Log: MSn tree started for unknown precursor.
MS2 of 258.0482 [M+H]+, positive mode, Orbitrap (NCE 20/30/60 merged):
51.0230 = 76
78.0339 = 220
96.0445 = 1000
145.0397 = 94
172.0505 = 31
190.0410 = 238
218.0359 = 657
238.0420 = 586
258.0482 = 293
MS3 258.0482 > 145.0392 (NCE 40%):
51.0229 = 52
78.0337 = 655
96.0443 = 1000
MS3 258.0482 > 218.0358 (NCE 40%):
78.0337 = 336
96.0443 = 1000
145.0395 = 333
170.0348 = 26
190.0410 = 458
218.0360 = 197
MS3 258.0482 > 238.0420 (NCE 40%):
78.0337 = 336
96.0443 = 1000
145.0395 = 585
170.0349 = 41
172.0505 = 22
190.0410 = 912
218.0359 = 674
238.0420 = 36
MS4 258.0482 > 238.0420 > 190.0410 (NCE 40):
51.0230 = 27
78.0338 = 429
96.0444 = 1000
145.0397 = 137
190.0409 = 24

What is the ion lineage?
C10H7F3N3O2+ -(F2H2)-> C10H5FN3O2+
C10H7F3N3O2+ -(FH)-> C10H6F2N3O2+ -(CHFO)-> C9H5FN3O+
- What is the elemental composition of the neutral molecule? C10H6F3N3O2
- Structure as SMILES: O=C(O)c1cnn(-c2ccccn2)c1C(F)(F)F
